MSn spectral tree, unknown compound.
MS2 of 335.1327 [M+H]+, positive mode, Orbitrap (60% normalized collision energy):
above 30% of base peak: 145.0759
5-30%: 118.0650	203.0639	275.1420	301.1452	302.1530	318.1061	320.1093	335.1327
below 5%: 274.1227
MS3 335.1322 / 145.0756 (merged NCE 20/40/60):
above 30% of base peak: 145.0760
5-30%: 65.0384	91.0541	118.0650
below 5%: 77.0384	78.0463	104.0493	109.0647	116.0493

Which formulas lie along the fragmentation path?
C19H19N4S+, minus C10H10N2S gives C9H9N2+
{"formula": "C19H18N4S", "smiles": "Cc1ccc2nc(CSc3nc4c(cc3C#N)CCCC4)[nH]c2c1"}
